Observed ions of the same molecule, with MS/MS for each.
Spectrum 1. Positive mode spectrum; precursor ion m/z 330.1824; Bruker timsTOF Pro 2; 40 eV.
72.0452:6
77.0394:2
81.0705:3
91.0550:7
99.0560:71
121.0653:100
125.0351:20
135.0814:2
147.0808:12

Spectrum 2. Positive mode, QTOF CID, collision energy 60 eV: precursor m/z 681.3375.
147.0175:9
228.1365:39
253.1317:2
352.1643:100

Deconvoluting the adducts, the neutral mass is 329.1751 from 330.1824 as [M+H]+, 329.1741 from 681.3375 as [2M+Na]+.
FORMULA: C18H23N3O3
FRAGMENTS: from the [M+H]+ precursor, 147.0808 C10H11O+; 125.0351 C5H5N2O2+; 121.0653 C8H9O+; 99.0560 C4H7N2O+; 91.0550 C7H7+
SMILES: COc1ccc(C2CCCCCN2C(=O)Nc2cc(C)on2)cc1
